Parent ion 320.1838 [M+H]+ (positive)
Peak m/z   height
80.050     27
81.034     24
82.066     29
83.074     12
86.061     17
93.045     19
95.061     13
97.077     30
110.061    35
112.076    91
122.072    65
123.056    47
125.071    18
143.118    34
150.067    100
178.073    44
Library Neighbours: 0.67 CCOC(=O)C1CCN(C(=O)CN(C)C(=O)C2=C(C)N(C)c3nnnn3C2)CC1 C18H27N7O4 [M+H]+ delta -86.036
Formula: C14H21N7O2
Fragments: 178.073 C7H8N5O+; 143.118 C7H15N2O+; 123.056 C6H7N2O+; 112.076 C6H10NO+; 110.061 C6H8NO+; 97.077 C5H9N2+; 82.066 C5H8N+; 80.050 C5H6N+
Rdbe: 8
Groups: amide; tertiary amine; morpholine; pyrrolidine
Smiles: CC1=C(C(=O)N2CC3OCCN(C)C3C2)Cn2nnnc2N1C
Instrument: Bruker timsTOF Pro 2
Collision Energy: 40 eV
Ccs: 184.2
